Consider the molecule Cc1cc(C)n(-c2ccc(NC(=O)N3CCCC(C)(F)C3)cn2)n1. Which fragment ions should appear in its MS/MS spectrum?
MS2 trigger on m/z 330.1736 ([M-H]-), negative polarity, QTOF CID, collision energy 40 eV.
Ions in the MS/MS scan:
mass/charge: 95.061, 170.048, 172.051, 172.077, 172.089, 185.071, 185.084, 187.099, 213.078, 215.092, 310.171
RA: 4, 4, 4, 5, 2, 3, 5, 40, 100, 4, 2
ion: C5H7N2-, -, C9H6N3O-, -, -, -, -, C10H11N4-, C11H9N4O-, C11H11N4O-, C17H20N5O-
CCS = 200.2
